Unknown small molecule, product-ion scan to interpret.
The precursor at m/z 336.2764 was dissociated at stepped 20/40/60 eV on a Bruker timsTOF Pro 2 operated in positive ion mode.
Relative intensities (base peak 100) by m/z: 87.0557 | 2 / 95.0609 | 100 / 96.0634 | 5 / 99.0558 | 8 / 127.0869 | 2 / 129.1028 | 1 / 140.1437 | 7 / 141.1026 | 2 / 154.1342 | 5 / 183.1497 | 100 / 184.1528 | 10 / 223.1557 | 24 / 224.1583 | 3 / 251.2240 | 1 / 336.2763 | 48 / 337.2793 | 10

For [M+H]+ the neutral molecule weighs 336.2764 - 1.0073 = 335.2691.
Considering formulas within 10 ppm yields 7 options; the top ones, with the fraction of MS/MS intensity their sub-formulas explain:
C18H33N5O +1.8 ppm, 90%
C16H38N3O2P -3.1 ppm, 13%
C17H37NO5 +5.8 ppm, 9%
Preferred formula C18H33N5O -- +1.8 ppm, RDBE 5, strongest fragment support.
With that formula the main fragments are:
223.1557 C11H19N4O+, loss of C7H15N
183.1497 C10H19N2O+, loss of C8H15N3
154.1342 C8H16N3+, loss of C10H18N2O
140.1437 C9H18N+, loss of C9H16N4O
99.0558 C4H7N2O+, loss of C14H27N3
95.0609 C5H7N2+, loss of C13H27N3O
Which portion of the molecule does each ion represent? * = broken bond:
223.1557 *CCNC(=O)N(CCC)Cc1cnn(C)c1
183.1497 *C(=O)NCCN1CC(C)CC(C)C1
154.1342 *N(CCC)Cc1cnn(C)c1
140.1437 *CCN1CC(C)CC(C)C1
Correct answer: CCCN(Cc1cnn(C)c1)C(=O)NCCN1CC(C)CC(C)C1 with formula C18H33N5O
